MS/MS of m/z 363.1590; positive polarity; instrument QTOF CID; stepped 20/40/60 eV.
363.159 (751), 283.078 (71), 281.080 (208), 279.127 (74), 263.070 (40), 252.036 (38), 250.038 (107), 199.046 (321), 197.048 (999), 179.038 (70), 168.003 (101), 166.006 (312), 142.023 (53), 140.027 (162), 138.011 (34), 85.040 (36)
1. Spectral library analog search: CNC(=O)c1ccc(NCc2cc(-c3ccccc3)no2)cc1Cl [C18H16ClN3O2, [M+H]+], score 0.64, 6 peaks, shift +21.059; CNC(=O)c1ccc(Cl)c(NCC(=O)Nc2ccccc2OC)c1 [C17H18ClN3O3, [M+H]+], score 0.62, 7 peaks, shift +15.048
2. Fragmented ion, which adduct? [M+H]+
3. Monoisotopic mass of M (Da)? 362.1510
4. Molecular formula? C18H23ClN4O2
5. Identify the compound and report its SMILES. c1c(NCc2nc(C)no2)ccc(C(=O)N(C)C2CCCCC2)c1Cl
